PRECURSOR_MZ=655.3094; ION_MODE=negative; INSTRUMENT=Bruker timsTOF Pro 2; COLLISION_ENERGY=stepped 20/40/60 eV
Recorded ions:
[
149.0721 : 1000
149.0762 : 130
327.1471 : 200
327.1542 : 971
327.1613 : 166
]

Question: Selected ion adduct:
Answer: [2M-H]-
Question: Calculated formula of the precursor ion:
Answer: C38H41F2N4O4-
Question: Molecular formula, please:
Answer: C19H21FN2O2
Question: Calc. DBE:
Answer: 10
Question: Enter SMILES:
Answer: CC(CC(=O)N1CCCc2cc[nH]c(=O)c21)Cc1cccc(F)c1
Question: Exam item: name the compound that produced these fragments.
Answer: 1-[4-(3-fluorophenyl)-3-methylbutanoyl]-1,2,3,4,7,8-hexahydro-1,7-naphthyridin-8-one
